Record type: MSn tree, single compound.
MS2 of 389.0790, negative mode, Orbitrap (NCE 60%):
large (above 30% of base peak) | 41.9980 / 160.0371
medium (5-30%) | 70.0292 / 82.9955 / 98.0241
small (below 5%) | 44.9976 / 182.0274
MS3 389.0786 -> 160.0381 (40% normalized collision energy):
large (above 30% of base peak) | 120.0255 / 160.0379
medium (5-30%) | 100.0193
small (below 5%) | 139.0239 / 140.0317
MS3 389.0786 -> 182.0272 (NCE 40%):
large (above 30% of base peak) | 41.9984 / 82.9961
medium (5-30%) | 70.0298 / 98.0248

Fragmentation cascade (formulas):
C16H16F3N2O4S- -(C9H11NO4S)-> C7H5F3N-
adduct: [M+HCOO]-
formula: C15H15F3N2O2S
smiles: CC(O)(CNC(=O)Nc1cccc(C(F)(F)F)c1)c1cccs1
